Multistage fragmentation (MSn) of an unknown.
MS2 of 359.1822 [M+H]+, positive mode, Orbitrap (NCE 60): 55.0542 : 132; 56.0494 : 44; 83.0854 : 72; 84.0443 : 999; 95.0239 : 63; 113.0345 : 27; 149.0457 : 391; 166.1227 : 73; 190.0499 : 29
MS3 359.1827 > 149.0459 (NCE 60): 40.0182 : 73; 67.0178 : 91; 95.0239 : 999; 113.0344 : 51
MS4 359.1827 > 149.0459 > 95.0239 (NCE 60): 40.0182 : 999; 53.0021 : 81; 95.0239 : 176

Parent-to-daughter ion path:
C17H23N6O3+ -(C11H18N2O2)-> C6H5N4O+ -(C2H2N2)-> C4H3N2O+
- Formula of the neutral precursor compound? C17H22N6O3
- Structure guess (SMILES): O=C(Cn1ncn2nccc2c1=O)NC1CC(=O)N(C2CCCCC2)C1
